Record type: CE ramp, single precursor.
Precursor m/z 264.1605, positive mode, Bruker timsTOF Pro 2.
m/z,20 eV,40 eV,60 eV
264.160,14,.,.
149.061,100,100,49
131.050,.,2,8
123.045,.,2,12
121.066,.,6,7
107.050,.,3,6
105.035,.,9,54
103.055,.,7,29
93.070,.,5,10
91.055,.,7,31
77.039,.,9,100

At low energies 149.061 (C9H9O2+) dominates the spectrum; 77.039 (C6H5+) does so at high energies.
Adduct	[M+H]+
Fragments	149.061 C9H9O2+, 123.045 C7H7O2+, 105.035 C7H5O+, 103.055 C8H7+, 91.055 C7H7+, 77.039 C6H5+
Formula	C15H21NO3
Smiles	OC1CCC(NCc2cccc3c2OCCO3)CC1
Name	4-{[(2,3-dihydro-1,4-benzodioxin-5-yl)methyl]amino}cyclohexan-1-ol
